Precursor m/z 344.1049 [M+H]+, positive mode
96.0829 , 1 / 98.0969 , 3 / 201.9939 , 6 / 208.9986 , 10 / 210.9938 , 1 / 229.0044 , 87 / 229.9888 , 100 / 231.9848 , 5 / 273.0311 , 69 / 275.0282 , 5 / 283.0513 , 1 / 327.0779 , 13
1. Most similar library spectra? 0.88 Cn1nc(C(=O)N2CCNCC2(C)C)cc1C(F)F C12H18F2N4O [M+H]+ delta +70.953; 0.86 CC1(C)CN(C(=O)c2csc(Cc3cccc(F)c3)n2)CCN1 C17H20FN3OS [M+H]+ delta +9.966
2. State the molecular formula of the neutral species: C15H16F3N3OS
3. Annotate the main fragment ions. 327.0779 C15H14F3N2OS+; 273.0311 C11H8F3N2OS+; 229.9888 C9H3F3NOS+; 229.0044 C9H4F3N2S+; 201.9939 C8H3F3NS+; 98.0969 C6H12N+
4. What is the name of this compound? 4-(3,3-dimethylpiperazine-1-carbonyl)-2-(trifluoromethyl)-1,3-benzothiazole
5. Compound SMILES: CC1(C)CN(C(=O)c2cccc3sc(C(F)(F)F)nc23)CCN1
6. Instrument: Bruker timsTOF Pro 2
7. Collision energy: 40 eV
8. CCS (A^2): 166.9
